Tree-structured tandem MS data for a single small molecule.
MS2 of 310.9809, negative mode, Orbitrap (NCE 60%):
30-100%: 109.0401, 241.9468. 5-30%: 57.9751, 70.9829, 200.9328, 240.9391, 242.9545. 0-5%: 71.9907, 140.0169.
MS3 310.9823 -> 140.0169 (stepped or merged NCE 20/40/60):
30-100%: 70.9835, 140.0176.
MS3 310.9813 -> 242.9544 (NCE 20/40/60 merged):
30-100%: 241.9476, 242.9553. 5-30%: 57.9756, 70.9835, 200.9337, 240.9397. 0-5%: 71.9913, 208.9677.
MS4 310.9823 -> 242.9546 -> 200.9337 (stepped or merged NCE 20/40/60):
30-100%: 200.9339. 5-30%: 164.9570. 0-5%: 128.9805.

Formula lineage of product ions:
C13H9Cl2N2OS- -(C4H4O)-> C9H5Cl2N2S- -(CH2N2)-> C8H3Cl2S-
ADDUCT	[M-H]-
FORMULA	C13H10Cl2N2OS
SMILES	O=C(Nc1nc(-c2ccc(Cl)c(Cl)c2)cs1)C1CC1
NAME	N-[4-(3,4-dichlorophenyl)-1,3-thiazol-2-yl]cyclopropanecarboxamide
